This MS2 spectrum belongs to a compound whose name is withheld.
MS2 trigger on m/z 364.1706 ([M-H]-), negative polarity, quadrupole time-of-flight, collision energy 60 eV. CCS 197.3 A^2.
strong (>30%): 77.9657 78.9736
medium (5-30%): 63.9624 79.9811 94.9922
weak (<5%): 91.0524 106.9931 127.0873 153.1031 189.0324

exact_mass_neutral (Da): 365.1773. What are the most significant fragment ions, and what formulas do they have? 94.9922 H3N2O2S-; 79.9811 H2NO2S-; 78.9736 HNO2S-; 77.9657 NO2S-; 63.9624 O2S-. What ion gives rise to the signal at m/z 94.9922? H3N2O2S-. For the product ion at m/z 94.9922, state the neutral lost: C18H23NO. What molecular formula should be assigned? C18H27N3O3S. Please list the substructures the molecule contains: amide; sulfonamide; benzene ring; piperidine. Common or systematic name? 4-(4-phenylazepane-1-carbonyl)piperidine-1-sulfonamide. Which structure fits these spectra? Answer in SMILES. NS(=O)(=O)N1CCC(C(=O)N2CCCC(c3ccccc3)CC2)CC1.
